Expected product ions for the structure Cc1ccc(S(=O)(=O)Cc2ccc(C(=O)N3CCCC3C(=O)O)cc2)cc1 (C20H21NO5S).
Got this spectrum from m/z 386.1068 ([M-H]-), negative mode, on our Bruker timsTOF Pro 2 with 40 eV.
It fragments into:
	155.017[100] C7H7O2S-
	91.056[11] C7H7-
	154.010[6] C7H6O2S-
	63.963[3] O2S-
	107.050[2] C7H7O-
Collision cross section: 184.0
